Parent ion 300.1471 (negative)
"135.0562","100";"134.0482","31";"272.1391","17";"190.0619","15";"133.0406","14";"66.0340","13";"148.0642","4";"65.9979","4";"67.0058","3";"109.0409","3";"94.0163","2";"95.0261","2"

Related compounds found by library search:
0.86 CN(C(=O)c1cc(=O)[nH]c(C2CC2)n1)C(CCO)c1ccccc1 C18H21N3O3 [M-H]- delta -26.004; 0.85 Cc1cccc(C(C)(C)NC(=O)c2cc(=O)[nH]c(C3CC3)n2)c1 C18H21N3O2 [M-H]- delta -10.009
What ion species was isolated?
[M-H]-
Which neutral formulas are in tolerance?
C15H19N5O2 (+1.7 ppm), C13H24N3O3P (-3.8 ppm), C10H19F4N5O (+6.0 ppm), C10H25FN3O4P (-7.6 ppm); 23 CHNOPSFCl formulas within 10 ppm
Write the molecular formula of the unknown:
C15H19N5O2
Give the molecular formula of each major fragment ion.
272.1391 C15H18N3O2-; 190.0619 C9H8N3O2-; 135.0562 C7H7N2O-
Notes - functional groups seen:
amide; piperidine; pyrimidine
What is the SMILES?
c1(C(=O)N2CCC(C3(C)N=N3)CC2)cc(=O)[nH]c(C2CC2)n1
Which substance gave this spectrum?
2-cyclopropyl-6-[4-(3-methyl-3H-diazirin-3-yl)piperidine-1-carbonyl]-3,4-dihydropyrimidin-4-one
MS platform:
Bruker timsTOF Pro 2
Collision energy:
40 eV
Collision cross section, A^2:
178.6
